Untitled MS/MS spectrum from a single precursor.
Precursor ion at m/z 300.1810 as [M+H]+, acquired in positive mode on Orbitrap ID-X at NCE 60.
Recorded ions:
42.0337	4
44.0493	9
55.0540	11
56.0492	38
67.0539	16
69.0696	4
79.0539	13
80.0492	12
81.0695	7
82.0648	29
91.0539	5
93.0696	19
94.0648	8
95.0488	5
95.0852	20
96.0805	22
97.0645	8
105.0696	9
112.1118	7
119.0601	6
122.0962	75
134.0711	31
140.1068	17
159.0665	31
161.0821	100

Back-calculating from [M+H]+, 300.1810 - 1.0073 yields a neutral mass of 299.1737 Da.
Filtering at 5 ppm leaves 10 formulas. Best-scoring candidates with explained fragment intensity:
C8H25N7O3S -0.8 ppm, 14%
C11H21F4N5 +1.4 ppm, 33%
C16H29NS2 -1.4 ppm, 61%
C15H25NO5 +1.5 ppm, 67%
C16H21N5O -3.0 ppm, 100%
m/z 161.0821: C8H9N4+ (C16H21N5O); unassigned (C15H25NO5).
best_formula=C16H21N5O ppm_error=-3.0 rdbe=9
The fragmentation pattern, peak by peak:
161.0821 C8H9N4+, loss of C8H13NO
159.0665 C8H7N4+, loss of C8H15NO
122.0962 C8H12N+, loss of C8H10N4O
96.0805 C6H10N+, loss of C10H12N4O
95.0852 C7H11+, loss of C9H11N5O
82.0648 C5H8N+, loss of C11H14N4O
56.0492 C3H6N+, loss of C13H16N4O
Substructures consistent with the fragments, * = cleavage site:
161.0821 *Nc1ccc(-c2ncn[nH]2)cc1
159.0665 *Nc1ccc(-c2ncn[nH]2)cc1
96.0805 *CC1CCNCC1
82.0648 *C1CCNCC1
Spectrum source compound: O=C(CCC1CCNCC1)Nc1ccc(-c2ncn[nH]2)cc1, C16H21N5O.
